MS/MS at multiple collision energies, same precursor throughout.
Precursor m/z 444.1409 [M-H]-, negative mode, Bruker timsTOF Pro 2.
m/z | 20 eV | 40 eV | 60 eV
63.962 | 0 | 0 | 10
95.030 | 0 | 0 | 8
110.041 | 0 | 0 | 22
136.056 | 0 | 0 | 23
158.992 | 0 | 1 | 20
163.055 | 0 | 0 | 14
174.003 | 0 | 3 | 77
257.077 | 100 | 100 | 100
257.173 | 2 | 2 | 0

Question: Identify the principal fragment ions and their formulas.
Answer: 257.077 C11H14FN2O2S-; 174.003 C6H5FNO2S-; 163.055 C5H11N2O2S-; 158.992 C6H4FO2S-
Question: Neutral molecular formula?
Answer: C22H24FN3O4S
Question: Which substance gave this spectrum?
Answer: N-[1-(1-benzyl-2,5-dioxopyrrolidin-3-yl)piperidin-4-yl]-4-fluorobenzene-1-sulfonamide
Question: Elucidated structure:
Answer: c1(F)ccc(S(=O)(=O)NC2CCN(C3CC(=O)N(Cc4ccccc4)C3=O)CC2)cc1
